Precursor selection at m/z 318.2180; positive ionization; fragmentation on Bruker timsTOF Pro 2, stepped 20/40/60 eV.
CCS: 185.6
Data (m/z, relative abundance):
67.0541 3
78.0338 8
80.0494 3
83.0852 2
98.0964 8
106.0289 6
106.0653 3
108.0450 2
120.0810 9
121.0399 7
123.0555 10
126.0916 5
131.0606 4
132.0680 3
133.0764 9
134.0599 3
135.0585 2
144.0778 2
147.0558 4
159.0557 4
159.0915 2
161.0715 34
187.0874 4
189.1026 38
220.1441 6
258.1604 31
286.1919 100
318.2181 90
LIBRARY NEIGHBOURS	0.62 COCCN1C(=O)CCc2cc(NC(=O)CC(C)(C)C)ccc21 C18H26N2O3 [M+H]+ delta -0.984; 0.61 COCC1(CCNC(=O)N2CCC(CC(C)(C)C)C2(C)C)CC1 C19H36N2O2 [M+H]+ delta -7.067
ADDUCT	[M+H]+
FORMULA	C18H27N3O2
PRECURSOR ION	C18H28N3O2+
FRAGMENTS	286.1919 C17H24N3O+; 258.1604 C15H20N3O+; 189.1026 C11H13N2O+; 161.0715 C9H9N2O+; 133.0764 C8H9N2+; 123.0555 C6H7N2O+; 98.0964 C6H12N+; 78.0338 C5H4N+
SMILES	COC1(CNc2ccc(C(=O)N3CCC(C)CC3)cn2)CCC1
